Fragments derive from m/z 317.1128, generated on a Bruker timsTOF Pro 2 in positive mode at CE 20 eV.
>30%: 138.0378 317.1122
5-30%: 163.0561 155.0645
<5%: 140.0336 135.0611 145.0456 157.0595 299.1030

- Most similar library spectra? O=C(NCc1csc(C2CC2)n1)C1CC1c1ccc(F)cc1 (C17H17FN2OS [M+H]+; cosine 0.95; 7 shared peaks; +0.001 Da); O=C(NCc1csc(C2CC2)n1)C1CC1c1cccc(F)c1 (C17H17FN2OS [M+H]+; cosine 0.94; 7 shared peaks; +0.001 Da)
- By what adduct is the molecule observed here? [M+H]+
- Composition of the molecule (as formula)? C17H17FN2OS
- Fragment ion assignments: 163.0561 C10H8FO+, 135.0611 C9H8F+
- Functional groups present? amide; benzene ring; thiazole; aryl fluoride
- Give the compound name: N-[(2-cyclopropyl-1,3-thiazol-4-yl)methyl]-2-(2-fluorophenyl)cyclopropane-1-carboxamide
- Structural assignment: O=C(NCc1csc(C2CC2)n1)C1CC1c1ccccc1F
